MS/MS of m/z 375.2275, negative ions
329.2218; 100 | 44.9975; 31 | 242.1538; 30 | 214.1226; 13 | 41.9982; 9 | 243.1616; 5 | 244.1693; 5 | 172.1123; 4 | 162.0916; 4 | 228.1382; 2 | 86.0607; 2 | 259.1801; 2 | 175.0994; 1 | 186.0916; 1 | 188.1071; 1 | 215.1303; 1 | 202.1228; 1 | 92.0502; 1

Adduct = [M+HCOO]-
Candidate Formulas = C15H30F4N2O (-0.4 ppm), C18H29F3N2 (+3.1 ppm), C10H28F2N8O2 (-3.1 ppm), C16H26N8 (+3.8 ppm), C20H30N2O2 (-4.3 ppm); 7 CHNOPSFCl formulas within 5 ppm
Formula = C20H30N2O2
Fragments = 329.2218 C20H29N2O2-, 242.1538 C16H20NO-, 214.1226 C14H16NO-
Rdbe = 7
Smiles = CC(C)NC(=O)C1(c2ccc(NC(=O)C(C)C)cc2)CCCCC1
Instrument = Orbitrap ID-X, MSn scans merged into one pseudo-MS2
Collision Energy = merged NCE 15/20/40/60
